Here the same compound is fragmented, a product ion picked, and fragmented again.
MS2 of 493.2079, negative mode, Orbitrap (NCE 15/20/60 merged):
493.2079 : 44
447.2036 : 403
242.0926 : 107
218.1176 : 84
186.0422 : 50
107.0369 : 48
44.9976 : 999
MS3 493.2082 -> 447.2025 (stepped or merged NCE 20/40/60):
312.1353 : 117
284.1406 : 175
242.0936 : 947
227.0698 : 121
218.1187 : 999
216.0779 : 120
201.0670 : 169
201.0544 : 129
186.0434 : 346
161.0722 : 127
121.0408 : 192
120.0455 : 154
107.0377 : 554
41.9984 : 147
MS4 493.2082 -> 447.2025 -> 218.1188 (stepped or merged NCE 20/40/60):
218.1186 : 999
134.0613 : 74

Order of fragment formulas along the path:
C26H29N4O6- -(CH2O2)-> C25H27N4O4- -(C12H11N3O2)-> C13H16NO2-
1. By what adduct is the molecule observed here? [M+HCOO]-
2. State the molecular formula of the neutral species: C25H28N4O4
3. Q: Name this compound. 1-[1-(4-METHOXYPHENYL)-6-OXO-1,6-DIHYDROPYRIDAZIN-3-YL]-N-[(3-METHOXYPHENYL)METHYL]PIPERIDINE-3-CARBOXAMIDE
4. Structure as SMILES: C1CCN(c2ccc(=O)n(-c3ccc(OC)cc3)n2)CC1C(=O)NCc1cccc(OC)c1
